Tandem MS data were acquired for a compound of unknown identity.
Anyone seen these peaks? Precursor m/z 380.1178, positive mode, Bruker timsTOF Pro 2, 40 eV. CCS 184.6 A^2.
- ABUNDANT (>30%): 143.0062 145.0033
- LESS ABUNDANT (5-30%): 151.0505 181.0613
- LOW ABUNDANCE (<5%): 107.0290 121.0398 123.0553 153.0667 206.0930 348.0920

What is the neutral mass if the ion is [M+H]+? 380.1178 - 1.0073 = 379.1105 Da.
Taking C18H19ClFN3O3 from the 124 candidates at 10 ppm (+1.7 ppm error, RDBE 10).
Proposed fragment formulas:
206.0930 C10H12N3O2+, loss of C8H8ClFO
181.0613 C8H9N2O3+, loss of C10H11ClFN
151.0505 C7H7N2O2+, loss of C11H13ClFNO
143.0062 C7H5ClF+, loss of C11H15N3O3
For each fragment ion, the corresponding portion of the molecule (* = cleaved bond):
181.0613 *C(=O)c1ccc(=O)n(CCOC)n1
151.0505 *c1ccc(=O)n(CCOC)n1
143.0062 *Cc1c(F)cccc1Cl
It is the C18H19ClFN3O3 compound drawn as COCCn1nc(C(=O)N(Cc2c(F)cccc2Cl)C2CC2)ccc1=O.
